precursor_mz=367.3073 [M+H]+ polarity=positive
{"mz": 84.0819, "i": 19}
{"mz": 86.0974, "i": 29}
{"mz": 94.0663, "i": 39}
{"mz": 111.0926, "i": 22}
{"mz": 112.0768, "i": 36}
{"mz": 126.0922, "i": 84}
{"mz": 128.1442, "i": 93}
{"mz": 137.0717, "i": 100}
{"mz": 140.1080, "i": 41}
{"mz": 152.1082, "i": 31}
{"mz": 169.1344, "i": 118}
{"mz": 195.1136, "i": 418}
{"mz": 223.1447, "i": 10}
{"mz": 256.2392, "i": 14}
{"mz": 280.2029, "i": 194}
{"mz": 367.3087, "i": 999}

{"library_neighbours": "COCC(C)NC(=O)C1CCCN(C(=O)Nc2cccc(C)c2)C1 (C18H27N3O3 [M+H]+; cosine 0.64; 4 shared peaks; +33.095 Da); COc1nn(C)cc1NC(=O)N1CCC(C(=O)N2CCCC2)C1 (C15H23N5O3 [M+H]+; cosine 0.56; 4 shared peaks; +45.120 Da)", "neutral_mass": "366.2995", "formula": "C20H38N4O2", "fragments": "280.2029 C15H26N3O2+, 195.1136 C10H15N2O2+, 169.1344 C9H17N2O+, 140.1080 C8H14NO+, 137.0717 C7H9N2O+, 128.1442 C8H18N+, 126.0922 C7H12NO+, 94.0663 C6H8N+", "groups": "amide; tertiary amine; urea; piperidine", "smiles": "CCCN(CC)CC(C)NC(=O)C1CCCN(C(=O)NC2CCCC2)C1", "name": "N1-cyclopentyl-N3-[(2S)-1-[ethyl(propyl)amino]propan-2-yl]piperidine-1,3-dicarboxamide", "instrument": "Bruker timsTOF Pro 2", "collision_energy": "stepped 20/40/60 eV", "ccs": "194.5"}
